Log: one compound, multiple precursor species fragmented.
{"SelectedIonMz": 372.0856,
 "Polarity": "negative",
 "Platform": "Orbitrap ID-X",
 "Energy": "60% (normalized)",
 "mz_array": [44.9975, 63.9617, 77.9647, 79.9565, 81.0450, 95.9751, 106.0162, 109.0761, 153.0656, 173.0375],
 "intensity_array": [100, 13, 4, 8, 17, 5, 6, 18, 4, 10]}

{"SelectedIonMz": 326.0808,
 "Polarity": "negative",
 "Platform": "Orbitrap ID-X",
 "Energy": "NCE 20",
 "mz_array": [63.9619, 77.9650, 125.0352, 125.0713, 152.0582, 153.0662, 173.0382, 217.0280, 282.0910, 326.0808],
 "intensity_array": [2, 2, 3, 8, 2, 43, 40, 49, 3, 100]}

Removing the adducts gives 327.0874 from 372.0856 as [M+HCOO]-, 327.0881 from 326.0808 as [M-H]-.
Formula	C13H17N3O5S
Fragments	from the [M+HCOO]- precursor, 173.0375 C6H9N2O2S-, 109.0761 C6H9N2-, 79.9565 O3S-, 63.9617 O2S-, 44.9975 CHO2-
Smiles	CCN1C=C(C(=O)OCc2c(C)noc2C)C(C)=NS1(=O)=O
Name	(3,5-DIMETHYL-4-ISOXAZOLYL)METHYL 2-ETHYL-5-METHYL-2H-1,2,6-THIADIAZINE-4-CARBOXYLATE 1,1-DIOXIDE
